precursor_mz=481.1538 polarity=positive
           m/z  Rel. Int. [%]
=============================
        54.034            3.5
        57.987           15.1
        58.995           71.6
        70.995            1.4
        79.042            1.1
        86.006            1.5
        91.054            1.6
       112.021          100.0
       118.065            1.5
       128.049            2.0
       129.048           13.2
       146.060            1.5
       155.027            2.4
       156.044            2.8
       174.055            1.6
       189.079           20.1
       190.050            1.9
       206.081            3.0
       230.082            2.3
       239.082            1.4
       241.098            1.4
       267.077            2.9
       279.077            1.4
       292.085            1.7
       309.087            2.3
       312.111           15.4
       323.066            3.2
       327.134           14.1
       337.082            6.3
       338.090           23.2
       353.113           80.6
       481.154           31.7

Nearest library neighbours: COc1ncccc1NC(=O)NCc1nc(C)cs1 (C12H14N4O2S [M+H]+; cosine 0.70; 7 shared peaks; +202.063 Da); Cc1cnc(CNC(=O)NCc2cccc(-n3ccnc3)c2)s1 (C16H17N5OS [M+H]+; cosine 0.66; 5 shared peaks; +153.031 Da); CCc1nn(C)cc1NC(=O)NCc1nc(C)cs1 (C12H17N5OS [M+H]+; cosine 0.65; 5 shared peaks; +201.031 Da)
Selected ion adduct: [M+H]+
Formula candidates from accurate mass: C26H21N6O2P (+0.3 ppm), C24H24N4O5S (-0.5 ppm), C15H24ClF2N10O2P (-2.6 ppm), C18H29ClN4O7S (+4.1 ppm); 179 CHNOPSFCl formulas within 5 ppm
What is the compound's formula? C24H24N4O5S
Any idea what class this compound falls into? Ethers
Q: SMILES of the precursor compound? COc1cc(Oc2ccnc3cc(OC)c(OC)cc23)ccc1NC(=O)NC(C)c1nccs1
Instrument: Orbitrap ID-X, MSn scans merged into one pseudo-MS2
Collision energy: stepped or merged NCE 20/40/45/60
